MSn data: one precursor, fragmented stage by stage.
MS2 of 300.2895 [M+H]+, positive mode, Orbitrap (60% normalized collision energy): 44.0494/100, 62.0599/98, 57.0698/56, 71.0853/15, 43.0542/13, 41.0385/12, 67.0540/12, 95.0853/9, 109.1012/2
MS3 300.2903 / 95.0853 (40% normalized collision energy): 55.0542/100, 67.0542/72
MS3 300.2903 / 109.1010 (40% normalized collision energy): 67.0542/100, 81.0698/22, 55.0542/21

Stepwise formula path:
C18H38NO2+, minus C11H27NO2 gives C7H11+
C18H38NO2+, minus C10H25NO2 gives C8H13+
{"formula": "C18H37NO2", "class": "Carboximidic acids", "smiles": "CCCCCCCCCCCCCCCC(=O)NCCO", "name": "Palmitoylethanolamide"}
